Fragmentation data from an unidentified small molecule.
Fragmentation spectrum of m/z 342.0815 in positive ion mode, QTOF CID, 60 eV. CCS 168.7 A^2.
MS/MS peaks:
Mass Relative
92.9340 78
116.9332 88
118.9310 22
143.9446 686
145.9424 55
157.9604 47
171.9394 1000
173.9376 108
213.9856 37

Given [M+H]+, one obtains M = 342.0815 - 1.0073 = 341.0742 Da.
Elemental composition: C14H20BrN3O2, +1.0 ppm, RDBE 6.
Formulas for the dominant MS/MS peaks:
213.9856 C8H9BrNO+, loss of C6H12N2O
171.9394 C5H3BrNO+, loss of C9H18N2O
143.9446 C4H3BrN+, loss of C10H18N2O2
Substructures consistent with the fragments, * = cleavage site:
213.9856 *C(=O)c1cc(Br)cn1C(C)C
171.9394 *C(=O)c1cc(Br)cn1*
143.9446 *c1cc(Br)cn1*
The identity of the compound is CC(C)n1cc(Br)cc1C(=O)N1CCOC2(CNC2)C1, formula C14H20BrN3O2.
